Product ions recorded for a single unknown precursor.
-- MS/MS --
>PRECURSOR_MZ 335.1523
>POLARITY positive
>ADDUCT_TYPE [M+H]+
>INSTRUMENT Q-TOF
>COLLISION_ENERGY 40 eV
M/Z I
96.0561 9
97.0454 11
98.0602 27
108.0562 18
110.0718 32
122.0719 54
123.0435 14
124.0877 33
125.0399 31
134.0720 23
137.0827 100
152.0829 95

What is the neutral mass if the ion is [M+H]+? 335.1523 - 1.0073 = 334.1450 Da.
10 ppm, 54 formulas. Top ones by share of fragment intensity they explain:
C13H20F2N4O4 -0.7 ppm, 100%
C16H19FN4O3 +2.7 ppm, 100%
C9H16F2N10O2 +7.3 ppm, 100%
Same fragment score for C16H19FN4O3 and C13H20F2N4O4; reported formula C16H19FN4O3 (error +2.7 ppm, RDBE 9).
Annotated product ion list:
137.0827 C6H9N4+, loss of C10H11FO3
125.0399 C7H6FO+, loss of C9H14N4O2
123.0435 C7H7O2+, loss of C9H13FN4O
110.0718 C5H8N3+, loss of C11H12FNO3
98.0602 C5H8NO+, loss of C11H12FN3O2
Formula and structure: C16H19FN4O3; CN(CC1OCCC1c1ncn[nH]1)C(=O)COc1ccccc1F
